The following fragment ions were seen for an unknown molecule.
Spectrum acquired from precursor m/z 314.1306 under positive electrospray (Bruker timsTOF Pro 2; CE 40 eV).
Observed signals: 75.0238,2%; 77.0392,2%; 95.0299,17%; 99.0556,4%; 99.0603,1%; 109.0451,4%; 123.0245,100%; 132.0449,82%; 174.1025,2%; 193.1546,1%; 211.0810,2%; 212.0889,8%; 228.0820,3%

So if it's [M+H]+, the molecule itself is 314.1306 - 1.0073 = 313.1233 Da.
There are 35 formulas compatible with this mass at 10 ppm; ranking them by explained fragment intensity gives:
C17H16FN3O2 +2.1 ppm, 99%
C10H13F2N9O +7.1 ppm, 99%
C14H17F2N3O3 -1.5 ppm, 98%
C14H20FN3O2S -8.6 ppm, 98%
Tied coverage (C17H16FN3O2 / C10H13F2N9O). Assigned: C17H16FN3O2 | +2.1 ppm | RDBE 11
Subformula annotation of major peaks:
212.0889 C14H11FN+, loss of C3H6N2O2
132.0449 C8H6NO+, loss of C9H11FN2O
123.0245 C7H4FO+, loss of C10H13N3O
99.0556 C4H7N2O+, loss of C13H10FNO
95.0299 C6H4F+, loss of C11H13N3O2
Each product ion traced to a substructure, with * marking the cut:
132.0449 *Cc1ccccc1NC(*)=O
123.0245 *C(=O)c1ccc(F)cc1
99.0556 *CN1CCNC1=O
95.0299 *c1ccc(F)cc1
Annotation: c1cccc(NC(=O)c2ccc(F)cc2)c1CN1CCNC1=O, C17H16FN3O2
